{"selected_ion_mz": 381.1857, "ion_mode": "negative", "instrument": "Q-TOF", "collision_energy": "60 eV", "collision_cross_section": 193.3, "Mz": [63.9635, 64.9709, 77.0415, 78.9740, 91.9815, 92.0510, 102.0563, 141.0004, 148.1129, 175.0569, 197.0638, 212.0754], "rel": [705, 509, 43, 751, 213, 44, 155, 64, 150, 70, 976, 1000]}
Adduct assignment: [M-H]-. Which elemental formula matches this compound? C19H30N2O4S. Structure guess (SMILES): CCN(CC(=O)O)C1CCN(S(=O)(=O)c2ccccc2C(C)(C)C)CC1. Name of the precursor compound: 2-{[1-(2-tert-butylbenzenesulfonyl)piperidin-4-yl](ethyl)amino}acetic acid.
